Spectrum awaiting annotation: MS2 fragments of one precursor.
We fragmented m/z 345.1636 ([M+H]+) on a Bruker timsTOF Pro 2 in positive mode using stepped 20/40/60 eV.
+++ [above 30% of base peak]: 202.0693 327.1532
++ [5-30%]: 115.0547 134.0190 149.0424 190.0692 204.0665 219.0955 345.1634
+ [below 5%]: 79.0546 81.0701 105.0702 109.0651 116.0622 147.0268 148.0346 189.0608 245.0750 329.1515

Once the [M+H]+ adduct is accounted for, M = 345.1636 - 1.0073 = 344.1563 Da.
Mass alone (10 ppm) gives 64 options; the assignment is C19H24N2O2S, error +1.4 ppm, RDBE 9.
Main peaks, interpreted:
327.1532 C19H23N2OS+, loss of water (H2O)
245.0750 C13H13N2OS+, loss of C6H12O
219.0955 C12H15N2S+, loss of C7H10O2
202.0693 C12H12NS+, loss of C7H13NO2
190.0692 C11H12NS+, loss of C8H13NO2
Answer: C19H24N2O2S, Cc1sc(CCNC(=O)CC2(O)CCCC2)nc1-c1ccccc1
